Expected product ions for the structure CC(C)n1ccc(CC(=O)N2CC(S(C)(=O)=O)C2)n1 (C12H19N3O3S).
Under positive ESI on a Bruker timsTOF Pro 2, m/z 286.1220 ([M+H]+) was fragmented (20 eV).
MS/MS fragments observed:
151.087 1.00
286.122 0.87
123.092 0.52
136.043 0.34
81.045 0.06
109.040 0.06
244.075 0.06
Ion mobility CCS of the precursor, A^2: 165.3
